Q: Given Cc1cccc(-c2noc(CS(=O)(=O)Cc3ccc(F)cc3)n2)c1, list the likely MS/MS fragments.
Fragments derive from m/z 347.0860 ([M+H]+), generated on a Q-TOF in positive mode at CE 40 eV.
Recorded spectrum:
	133.0763 / 11 (C8H9N2+)
	123.0611 / 6
	109.0452 / 100 (C7H6F+)
	91.0543 / 5 (C7H7+)
	83.0291 / 4
CCS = 171.3
